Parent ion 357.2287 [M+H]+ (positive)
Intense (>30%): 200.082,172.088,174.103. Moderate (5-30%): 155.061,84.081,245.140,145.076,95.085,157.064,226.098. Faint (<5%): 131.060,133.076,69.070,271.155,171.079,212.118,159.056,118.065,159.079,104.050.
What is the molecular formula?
C20H28N4O2
Which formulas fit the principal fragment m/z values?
200.082 C11H10N3O+; 174.103 C10H12N3+; 172.088 C10H10N3+; 155.061 C10H7N2+; 84.081 C5H10N+
Predicted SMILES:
CCN(C(=O)c1cccc(Nc2cnn(C)c2)c1)C1CCOC(C)(C)C1
Which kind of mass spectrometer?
Bruker timsTOF Pro 2
Which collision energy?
40 eV
CCS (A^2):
187.2
